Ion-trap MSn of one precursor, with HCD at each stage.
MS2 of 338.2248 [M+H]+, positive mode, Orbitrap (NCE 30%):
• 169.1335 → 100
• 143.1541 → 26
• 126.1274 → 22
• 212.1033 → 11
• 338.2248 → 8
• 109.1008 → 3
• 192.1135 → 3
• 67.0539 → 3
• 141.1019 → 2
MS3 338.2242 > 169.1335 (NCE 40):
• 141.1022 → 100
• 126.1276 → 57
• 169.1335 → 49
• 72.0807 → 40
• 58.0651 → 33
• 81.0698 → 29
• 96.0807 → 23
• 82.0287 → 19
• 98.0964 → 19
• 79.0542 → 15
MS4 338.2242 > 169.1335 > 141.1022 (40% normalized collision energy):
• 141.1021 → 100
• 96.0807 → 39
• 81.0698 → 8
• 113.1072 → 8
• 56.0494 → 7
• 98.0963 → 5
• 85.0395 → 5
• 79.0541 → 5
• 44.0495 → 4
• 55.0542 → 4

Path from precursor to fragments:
C18H29FN3O2+ -(C9H12FNO)-> C9H17N2O+ -(C2H4)-> C7H13N2O+
Formula:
C18H28FN3O2
Annotated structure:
CCN1CCCCC1CNC(=O)NCC(CO)c1ccc(F)cc1
